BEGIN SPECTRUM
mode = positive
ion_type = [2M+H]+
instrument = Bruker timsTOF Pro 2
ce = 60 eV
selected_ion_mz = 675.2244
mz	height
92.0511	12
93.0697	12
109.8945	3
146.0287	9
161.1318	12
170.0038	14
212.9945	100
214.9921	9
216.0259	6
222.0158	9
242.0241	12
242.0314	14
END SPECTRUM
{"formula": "C13H18F3N3O2S", "fragments": "212.9945 C5H4F3N2O2S+, 93.0697 C7H9+", "smiles": "Cn1cc(S(=O)(=O)N2CC(C)(C)C2C2CC2)c(C(F)(F)F)n1", "name": "4-[(2-cyclopropyl-3,3-dimethylazetidin-1-yl)sulfonyl]-1-methyl-3-(trifluoromethyl)-1H-pyrazole"}
